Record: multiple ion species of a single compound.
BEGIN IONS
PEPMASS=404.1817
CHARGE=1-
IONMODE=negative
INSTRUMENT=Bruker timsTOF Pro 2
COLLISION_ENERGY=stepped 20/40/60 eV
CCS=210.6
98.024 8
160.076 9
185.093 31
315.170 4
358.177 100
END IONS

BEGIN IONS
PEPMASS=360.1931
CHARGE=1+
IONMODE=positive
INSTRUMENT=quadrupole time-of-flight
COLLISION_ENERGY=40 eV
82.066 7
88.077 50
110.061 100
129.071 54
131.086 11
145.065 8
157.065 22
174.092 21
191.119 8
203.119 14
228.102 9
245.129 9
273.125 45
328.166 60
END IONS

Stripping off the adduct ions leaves 359.1835 from 404.1817 as [M+HCOO]-; 359.1858 from 360.1931 as [M+H]+.
What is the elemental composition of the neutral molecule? C19H25N3O4. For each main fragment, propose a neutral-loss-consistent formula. from the [M+HCOO]- precursor, 358.177 C19H24N3O4-, 315.170 C18H23N2O3-, 185.093 C8H13N2O3-, 160.076 C10H10NO-, 98.024 C4H4NO2-. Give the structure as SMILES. COCCN1CC(C(=O)N2CC(C(N)=O)C(c3ccccc3)C2)CC1=O.
